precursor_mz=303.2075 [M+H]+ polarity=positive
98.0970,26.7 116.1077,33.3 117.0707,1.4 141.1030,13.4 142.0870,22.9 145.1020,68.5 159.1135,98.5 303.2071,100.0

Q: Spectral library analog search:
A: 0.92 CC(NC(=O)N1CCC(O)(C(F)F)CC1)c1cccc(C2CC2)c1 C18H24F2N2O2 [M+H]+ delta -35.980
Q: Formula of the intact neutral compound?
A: C18H26N2O2
Q: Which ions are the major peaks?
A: 159.1135 C7H15N2O2+, 145.1020 C11H13+, 142.0870 C7H12NO2+, 116.1077 C6H14NO+, 98.0970 C6H12N+
Q: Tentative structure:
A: CC(O)C1CCN(C(=O)NC2CCCCc3ccccc32)C1
Q: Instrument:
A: Bruker timsTOF Pro 2
Q: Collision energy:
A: 20 eV
Q: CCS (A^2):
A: 174.2
